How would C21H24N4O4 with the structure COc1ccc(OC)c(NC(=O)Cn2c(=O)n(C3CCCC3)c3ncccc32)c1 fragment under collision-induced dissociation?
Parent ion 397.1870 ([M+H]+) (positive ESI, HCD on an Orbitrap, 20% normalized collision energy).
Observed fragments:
strong (>30%): 176.0456 [C8H6N3O2+] 397.1873 [C21H25N4O4+]
medium (5-30%): 148.0505 [C7H6N3O+] 216.1136 [C12H14N3O+] 244.1085 [C13H14N3O2+] 252.0699 329.1249 [C16H17N4O4+]
weak (<5%): 155.0698 160.0393 [C9H6NO2+]
